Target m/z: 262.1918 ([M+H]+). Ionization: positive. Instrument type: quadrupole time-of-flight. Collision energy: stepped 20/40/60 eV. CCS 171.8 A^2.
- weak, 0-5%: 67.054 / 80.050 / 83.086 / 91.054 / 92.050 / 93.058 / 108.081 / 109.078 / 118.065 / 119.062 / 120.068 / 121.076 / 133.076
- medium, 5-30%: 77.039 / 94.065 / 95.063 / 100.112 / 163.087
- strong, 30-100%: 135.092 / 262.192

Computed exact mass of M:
261.1841
Write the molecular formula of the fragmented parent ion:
C15H24N3O+
Base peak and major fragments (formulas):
163.087 C9H11N2O+, 135.092 C8H11N2+, 108.081 C7H10N+, 100.112 C6H14N+, 94.065 C6H8N+
Determine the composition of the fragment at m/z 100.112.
C6H14N+
Assign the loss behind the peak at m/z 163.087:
C6H13N
Predicted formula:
C15H23N3O
RDBE:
6
Which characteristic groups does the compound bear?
amide; pyrazole
Inferred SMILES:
C1CCC(CNC(=O)C2CCc3[nH]nc(C)c3C2)C1
Compound:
N-(cyclopentylmethyl)-3-methyl-4,5,6,7-tetrahydro-1H-indazole-5-carboxamide
